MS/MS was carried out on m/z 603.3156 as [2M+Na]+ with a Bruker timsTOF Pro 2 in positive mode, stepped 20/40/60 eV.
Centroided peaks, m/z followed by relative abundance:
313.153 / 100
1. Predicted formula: C16H22N2O3
2. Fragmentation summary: 313.153 C16H22N2NaO3+
3. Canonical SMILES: C1CC2(CCCOC2)CN1C(=O)Cn1cccc(C)c1=O
